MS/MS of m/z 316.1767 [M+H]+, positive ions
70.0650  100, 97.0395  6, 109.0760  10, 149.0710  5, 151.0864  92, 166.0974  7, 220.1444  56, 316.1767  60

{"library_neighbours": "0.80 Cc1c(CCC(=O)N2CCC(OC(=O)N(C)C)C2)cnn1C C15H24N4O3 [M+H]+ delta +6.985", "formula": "C16H21N5O2", "fragments": "220.1444 C12H18N3O+; 166.0974 C8H12N3O+; 151.0864 C8H11N2O+; 149.0710 C8H9N2O+; 109.0760 C6H9N2+; 97.0395 C4H5N2O+; 70.0650 C4H8N+", "diagnostic_ions": "70.0650 = pyrrolinium (proline/pyrrolidine immonium)", "smiles": "Cc1n[nH]c(C)c1CCC(=O)N1CCC(Oc2cccnn2)C1", "instrument": "Orbitrap ID-X", "collision_energy": "NCE 20"}
